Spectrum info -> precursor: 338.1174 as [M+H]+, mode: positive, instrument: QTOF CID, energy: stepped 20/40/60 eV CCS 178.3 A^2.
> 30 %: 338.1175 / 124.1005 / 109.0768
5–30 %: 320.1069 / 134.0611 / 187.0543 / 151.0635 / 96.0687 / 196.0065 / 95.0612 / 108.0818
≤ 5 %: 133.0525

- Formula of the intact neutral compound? C15H19N3O4S
- Which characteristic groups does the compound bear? carboxylic acid, aniline nitrogen, sulfonamide, benzene ring, pyrazole
- Tentative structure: CCn1nc(C)c(S(=O)(=O)Nc2ccc(C(=O)O)c(C)c2)c1C
